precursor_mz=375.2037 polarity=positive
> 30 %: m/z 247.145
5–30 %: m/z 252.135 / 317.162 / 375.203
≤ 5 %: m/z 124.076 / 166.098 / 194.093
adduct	[M+H]+
formula	C19H26N4O4
fragments	317.162 C16H21N4O3+, 252.135 C12H18N3O3+, 247.145 C14H19N2O2+, 194.093 C9H12N3O2+
smiles	COc1ccccc1NC(=O)C1CCN(Cc2nc(C(C)OC)no2)CC1
instrument	Bruker timsTOF Pro 2
collision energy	20 eV
ccs	197.8
